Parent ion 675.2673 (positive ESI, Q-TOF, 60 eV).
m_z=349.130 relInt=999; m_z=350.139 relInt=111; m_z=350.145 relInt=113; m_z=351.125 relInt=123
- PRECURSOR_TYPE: [2M+Na]+
- Neutral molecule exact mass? 326.1397
- Top-ranked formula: C16H23ClN2O3
- Candidate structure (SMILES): CNC(=O)C1(COC)CCCN1Cc1ccc(OC)cc1Cl
